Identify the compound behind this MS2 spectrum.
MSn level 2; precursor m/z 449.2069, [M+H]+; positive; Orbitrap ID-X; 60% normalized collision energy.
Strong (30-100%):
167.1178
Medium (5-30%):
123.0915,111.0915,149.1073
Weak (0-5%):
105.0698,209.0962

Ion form [M+H]+; neutral M computed as 449.2069 - 1.0073 = 448.1996.
Filtering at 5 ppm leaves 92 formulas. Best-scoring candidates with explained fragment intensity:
C26H28N2O5 -0.4 ppm, 100%
C21H29ClN6O3 +1.5 ppm, 100%
C20H29N6O4P +1.9 ppm, 100%
C19H28N8O3S -2.0 ppm, 100%
Fragment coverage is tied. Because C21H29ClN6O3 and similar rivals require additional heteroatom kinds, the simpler C26H28N2O5 is chosen (-0.4 ppm; RDBE 14).
My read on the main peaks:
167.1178 C9H15N2O+, loss of C17H14O4
149.1073 C9H13N2+, loss of C17H16O5
123.0915 C7H11N2+, loss of C19H18O5
111.0915 C6H11N2+, loss of C20H18O5
What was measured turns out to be Cc1cc(C)cc(Oc2coc3cc(OCC(O)Cn4nc(C)c(C)c4C)ccc3c2=O)c1, i.e. C26H28N2O5.
